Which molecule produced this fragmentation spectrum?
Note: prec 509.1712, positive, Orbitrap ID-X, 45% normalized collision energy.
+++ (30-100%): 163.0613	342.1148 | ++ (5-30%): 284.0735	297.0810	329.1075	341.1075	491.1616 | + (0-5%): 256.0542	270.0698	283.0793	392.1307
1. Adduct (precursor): [M+H]+
2. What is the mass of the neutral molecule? 508.1641
3. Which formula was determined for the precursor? C23H25N8O4S+
4. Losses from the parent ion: H2O (water) to 491.1616
5. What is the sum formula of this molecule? C23H24N8O4S
6. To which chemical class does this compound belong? Pyrimidines and pyrimidine derivatives
7. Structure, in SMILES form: COc1ccc(-c2nc(N3CCOCC3)c3sc(CN(C)c4ncc(C(=O)NO)cn4)cc3n2)cn1
